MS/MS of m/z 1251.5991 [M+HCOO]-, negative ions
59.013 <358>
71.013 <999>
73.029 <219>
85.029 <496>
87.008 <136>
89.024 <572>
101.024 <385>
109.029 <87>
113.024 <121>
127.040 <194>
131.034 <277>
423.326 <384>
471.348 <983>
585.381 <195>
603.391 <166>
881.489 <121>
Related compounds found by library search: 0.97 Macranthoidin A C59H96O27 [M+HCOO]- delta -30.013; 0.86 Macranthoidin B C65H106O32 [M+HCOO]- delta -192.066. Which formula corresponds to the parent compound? C58H94O26. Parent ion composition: C59H95O28-. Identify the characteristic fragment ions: 113.024 = hexuronic-acid or hexose ring fragment, 59.013 = acetate or sugar cross-ring ion. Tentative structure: CC1OC(OC2C(OC3CCC4(C)C(CCC5(C)C4CC=C4C6CC(C)(C)CCC6(C(=O)OC6OC(CO)C(OC7OC(CO)C(O)C(O)C7O)C(O)C6O)CCC45C)C3(C)CO)OCC(O)C2OC2OCC(O)C(O)C2O)C(O)C(O)C1O. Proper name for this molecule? Fulvotomentoside A. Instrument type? Orbitrap ID-X. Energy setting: merged NCE 15/20/60.
